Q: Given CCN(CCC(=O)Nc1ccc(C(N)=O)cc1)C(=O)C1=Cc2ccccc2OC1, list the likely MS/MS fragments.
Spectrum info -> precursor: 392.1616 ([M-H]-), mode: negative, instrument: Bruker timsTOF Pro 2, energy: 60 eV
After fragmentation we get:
Intense: 103.056, 131.051, 135.057
Moderate: 92.051, 117.046, 130.043
Faint: 117.034, 189.068
CCS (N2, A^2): 201.0
